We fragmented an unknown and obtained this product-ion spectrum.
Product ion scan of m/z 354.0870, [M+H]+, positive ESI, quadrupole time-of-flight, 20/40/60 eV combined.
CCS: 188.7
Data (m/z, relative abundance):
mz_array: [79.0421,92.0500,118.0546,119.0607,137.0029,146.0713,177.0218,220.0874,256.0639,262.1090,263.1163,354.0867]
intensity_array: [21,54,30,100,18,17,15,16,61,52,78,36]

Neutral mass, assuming [M+H]+: 354.0870 - 1.0073 = 353.0797 Da.
Within 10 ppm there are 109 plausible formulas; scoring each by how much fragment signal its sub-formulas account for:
C16H12ClN7O +1.5 ppm, 100%
C15H12N7O2P +2.0 ppm, 100%
C11H17FN3O7P +2.6 ppm, 93%
Fragment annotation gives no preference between C16H12ClN7O and C15H12N7O2P; C16H12ClN7O is the formula (+1.5 ppm, RDBE 14).
Here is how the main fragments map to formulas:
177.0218 C9H6ClN2+, loss of C7H7N5O
119.0607 C7H7N2+, loss of C9H6ClN5O
92.0500 C6H6N+, loss of C10H7ClN6O
79.0421 C5H5N+, loss of C11H8ClN6O
Portions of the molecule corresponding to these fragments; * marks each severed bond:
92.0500 *Cc1ccccn1
79.0421 *c1ccccn1
Identified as C(c1ccccn1)c1nnnn1Cc1nc(-c2ccc(Cl)cc2)no1 (molecular formula C16H12ClN7O).
